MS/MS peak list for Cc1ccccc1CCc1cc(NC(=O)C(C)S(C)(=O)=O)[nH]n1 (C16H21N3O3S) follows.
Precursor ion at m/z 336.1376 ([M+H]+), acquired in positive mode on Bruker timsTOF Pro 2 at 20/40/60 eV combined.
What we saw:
large [30-100%]:
105.070 [C8H9+] / 202.134 [C12H16N3+] / 336.138 [C16H22N3O3S+]
medium [5-30%]:
96.056 [C4H6N3+] / 97.063 / 110.072 [C5H8N3+] / 119.086 [C9H11+] / 186.103 [C11H12N3+] / 201.127 / 239.142 / 257.153 [C15H19N3O+] / 318.127 [C16H20N3O2S+]
Collision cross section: 180.9
